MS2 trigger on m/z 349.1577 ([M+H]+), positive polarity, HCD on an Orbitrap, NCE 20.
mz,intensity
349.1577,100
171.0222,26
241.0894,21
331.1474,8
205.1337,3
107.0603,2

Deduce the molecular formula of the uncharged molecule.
C18H24N2O3S
Which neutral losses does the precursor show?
H2O (water) to 331.1474
Present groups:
sulfonamide, benzene ring, pyridine
Can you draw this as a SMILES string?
CCCOc1ccc(S(=O)(=O)NCc2ccccn2)cc1C(C)C
